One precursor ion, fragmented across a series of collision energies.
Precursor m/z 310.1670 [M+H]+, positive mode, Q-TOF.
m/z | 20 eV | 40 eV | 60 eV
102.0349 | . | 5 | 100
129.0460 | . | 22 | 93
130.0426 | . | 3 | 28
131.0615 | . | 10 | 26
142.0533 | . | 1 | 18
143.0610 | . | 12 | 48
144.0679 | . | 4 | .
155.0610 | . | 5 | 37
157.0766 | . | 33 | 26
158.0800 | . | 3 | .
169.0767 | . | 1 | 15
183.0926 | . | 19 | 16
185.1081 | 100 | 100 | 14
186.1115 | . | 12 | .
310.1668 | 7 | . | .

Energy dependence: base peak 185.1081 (C12H13N2+) at low CE -> 102.0349 (C7H4N+) at high CE.
Fragments	185.1081 C12H13N2+, 183.0926 C12H11N2+, 169.0767 C11H9N2+, 157.0766 C10H9N2+, 155.0610 C10H7N2+, 143.0610 C9H7N2+, 142.0533 C9H6N2+, 131.0615 C8H7N2+
Formula	C17H19N5O
Smiles	CNC(=O)c1ccn(C2CCCN(c3ccc(C#N)cc3)C2)n1
